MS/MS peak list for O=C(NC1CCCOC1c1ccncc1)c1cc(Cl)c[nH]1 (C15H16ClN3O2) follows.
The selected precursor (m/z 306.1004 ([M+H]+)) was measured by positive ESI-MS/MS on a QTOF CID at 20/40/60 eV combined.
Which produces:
strong (>30%): 134.061 [C8H8NO+] 162.092 [C10H12NO+]
medium (5-30%): 106.065 [C7H8N+]
weak (<5%): 80.049 [C5H6N+] 306.100 [C15H17ClN3O2+]
